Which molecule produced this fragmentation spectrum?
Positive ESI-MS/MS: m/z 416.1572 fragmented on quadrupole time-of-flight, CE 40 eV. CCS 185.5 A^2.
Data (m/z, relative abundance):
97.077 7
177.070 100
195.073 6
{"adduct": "[M+H]+", "neutral_mass": "415.1490", "precursor_ion": "C17H24F2N5O3S+", "fragments": "195.073 C10H9F2N2+, 97.077 C5H9N2+", "formula": "C17H23F2N5O3S", "rdbe": "8", "groups": "amide; tertiary amine; sulfonamide; benzene ring; piperazine; imidazole", "smiles": "CC(NC(=O)CN1CCN(S(C)(=O)=O)CC1)c1nc2ccccc2n1C(F)F"}
